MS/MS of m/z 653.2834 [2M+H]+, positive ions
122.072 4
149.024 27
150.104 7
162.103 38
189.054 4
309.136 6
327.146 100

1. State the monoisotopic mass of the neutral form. 326.1379
2. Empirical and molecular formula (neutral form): C17H18N4O3
3. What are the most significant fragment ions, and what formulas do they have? 327.146 C17H19N4O3+, 309.136 C17H17N4O2+, 162.103 C9H12N3+, 150.104 C8H12N3+, 149.024 C8H5O3+
4. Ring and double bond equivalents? 11
5. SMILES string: O=C(O)c1cccc(C(=O)NCc2nnc(C3CC3)n2C2CC2)c1
6. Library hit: 3-{[(4,5-dicyclopropyl-4H-1,2,4-triazol-3-yl)methyl]carbamoyl}benzoic acid
7. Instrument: Bruker timsTOF Pro 2
8. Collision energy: 60 eV
9. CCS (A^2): 251.1
